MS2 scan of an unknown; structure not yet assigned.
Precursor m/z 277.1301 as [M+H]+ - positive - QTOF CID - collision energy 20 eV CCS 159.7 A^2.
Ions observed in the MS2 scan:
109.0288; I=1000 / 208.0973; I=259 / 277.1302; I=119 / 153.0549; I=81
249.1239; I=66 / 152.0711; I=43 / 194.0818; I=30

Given [M+H]+, one obtains M = 277.1301 - 1.0073 = 276.1228 Da.
Searched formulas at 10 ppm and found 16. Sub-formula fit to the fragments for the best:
C8H19F3N4OS -1.2 ppm, 82%
C10H17FN4O4 -2.0 ppm, 100%
C13H16N4O3 +2.1 ppm, 100%
C8H17ClN8O +5.2 ppm, 100%
Fragment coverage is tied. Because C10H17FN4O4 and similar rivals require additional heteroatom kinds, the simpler C13H16N4O3 is chosen (+2.1 ppm; RDBE 8).
Taking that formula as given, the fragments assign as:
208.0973 C11H14NO3+, loss of C2H3N3
194.0818 C10H12NO3+, loss of C3H5N3
153.0549 C8H9O3+, loss of C5H8N4
152.0711 C8H10NO2+, loss of C5H7N3O
109.0288 C6H5O2+, loss of C7H12N4O
Assign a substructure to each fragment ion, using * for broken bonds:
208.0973 *CC1CN(C(=O)c2coc(C)c2)CCO1
194.0818 *C1CN(C(=O)c2coc(C)c2)CCO1
109.0288 *C(=O)c1coc(C)c1
Identified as Cc1cc(C(=O)N2CCOC(Cn3ccnn3)C2)co1 (molecular formula C13H16N4O3).
